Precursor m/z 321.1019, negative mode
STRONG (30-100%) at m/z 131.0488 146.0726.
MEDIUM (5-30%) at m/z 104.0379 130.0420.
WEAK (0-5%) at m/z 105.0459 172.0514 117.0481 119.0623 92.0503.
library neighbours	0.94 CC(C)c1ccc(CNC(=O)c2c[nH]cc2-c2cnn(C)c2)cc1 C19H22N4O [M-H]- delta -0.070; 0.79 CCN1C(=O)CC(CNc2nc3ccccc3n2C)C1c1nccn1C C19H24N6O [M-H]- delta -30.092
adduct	[M-H]-
formula	C14H18N4O3S
fragments	172.0514 C9H6N3O-, 146.0726 C8H8N3-, 130.0420 C7H4N3-, 119.0623 C7H7N2-, 105.0459 C6H5N2-, 104.0379 C6H4N2-
rdbe	8
smiles	CC1CN(C(=O)c2c[nH]cc2-c2cnn(C)c2)CCS1(=O)=O
instrument	Bruker timsTOF Pro 2
collision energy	60 eV
ccs	189.9
